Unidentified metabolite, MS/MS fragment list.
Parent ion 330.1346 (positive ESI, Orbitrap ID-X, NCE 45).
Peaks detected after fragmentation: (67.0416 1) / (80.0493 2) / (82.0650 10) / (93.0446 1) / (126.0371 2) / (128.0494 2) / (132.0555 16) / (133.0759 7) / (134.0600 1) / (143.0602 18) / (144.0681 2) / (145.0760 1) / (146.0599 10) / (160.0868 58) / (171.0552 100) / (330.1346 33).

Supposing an [M+H]+ ion, M works out to 330.1346 - 1.0073 = 329.1273 Da.
5 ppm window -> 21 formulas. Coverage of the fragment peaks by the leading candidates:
C11H19N7O3S +1.0 ppm, 57%
C19H15N5O -1.0 ppm, 99%
C11H17ClFN9 -1.9 ppm, 94%
C16H16FN5O2 -4.5 ppm, 99%
Rather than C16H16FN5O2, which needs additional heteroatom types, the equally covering C19H15N5O is selected (-1.0 ppm, RDBE 15).
Here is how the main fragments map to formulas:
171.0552 C10H7N2O+, loss of C9H9N3
160.0868 C9H10N3+, loss of C10H6N2O
143.0602 C9H7N2+, loss of C10H9N3O
132.0555 C7H6N3+, loss of C12H10N2O
Answer: C19H15N5O, c12cccnc1cccc2NC(=O)c1ccc2nc(C3CC3)cn2n1
